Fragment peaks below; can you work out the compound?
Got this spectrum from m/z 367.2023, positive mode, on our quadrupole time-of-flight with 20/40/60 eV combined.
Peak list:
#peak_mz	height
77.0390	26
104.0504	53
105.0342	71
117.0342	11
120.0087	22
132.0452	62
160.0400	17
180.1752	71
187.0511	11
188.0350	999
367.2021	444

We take [M+H]+, so the intact neutral weighs 367.2023 - 1.0073 = 366.1950 Da.
Accurate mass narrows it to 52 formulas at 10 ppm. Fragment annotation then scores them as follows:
C15H26N8OS 0.0 ppm, 100%
C22H26N2O3 +1.9 ppm, 100%
C17H27ClN6O +4.2 ppm, 100%
C16H27N6O2P +4.7 ppm, 100%
C15H23FN8O2 +6.1 ppm, 100%
Coverage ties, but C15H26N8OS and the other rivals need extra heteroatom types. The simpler C22H26N2O3 is right (+1.9 ppm; RDBE 11).
Reading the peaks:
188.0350 C10H6NO3+, loss of C12H21N
180.1752 C12H22N+, loss of C10H5NO3
132.0452 C8H6NO+, loss of C14H21NO2
105.0342 C7H5O+, loss of C15H22N2O2
104.0504 C7H6N+, loss of C15H21NO3
Result: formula C22H26N2O3, SMILES O=C(c1ccc(-c2ccco2)[nH]c1=O)N1CCCC1CC1CC2CCC1C2
